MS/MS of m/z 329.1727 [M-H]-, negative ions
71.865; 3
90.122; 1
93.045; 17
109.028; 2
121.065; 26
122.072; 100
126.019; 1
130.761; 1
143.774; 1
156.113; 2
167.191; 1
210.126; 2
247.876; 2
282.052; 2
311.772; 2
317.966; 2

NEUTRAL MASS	330.1804
CANDIDATE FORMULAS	C16H22N6O2 (-1.4 ppm), C13H23FN6O3 (-4.8 ppm), C9H27N6O5P (+5.8 ppm), C14H21F3N6 (+6.0 ppm), C11H28ClFN6S (+9.4 ppm); 35 CHNOPSFCl formulas within 10 ppm
FORMULA	C16H22N6O2
SMILES	COC1CC(c2nc(C)n[nH]2)N(C(=O)c2cnn(C3CCC3)c2)C1
INSTRUMENT	Bruker timsTOF Pro 2
COLLISION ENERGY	60 eV
CCS	190.0
